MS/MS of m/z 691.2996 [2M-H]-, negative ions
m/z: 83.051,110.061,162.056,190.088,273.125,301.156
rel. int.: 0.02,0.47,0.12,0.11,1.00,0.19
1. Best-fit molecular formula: C18H22N2O5
2. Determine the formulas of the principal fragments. 301.156 C17H21N2O3-; 273.125 C15H17N2O3-; 190.088 C11H12NO2-; 162.056 C9H8NO2-; 110.061 C6H8NO-
3. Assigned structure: CCOc1ccccc1C(=O)N1CCN(C(=O)C2(C(=O)O)CC2)CC1
4. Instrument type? Bruker timsTOF Pro 2
5. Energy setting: 60 eV
6. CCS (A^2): 251.5
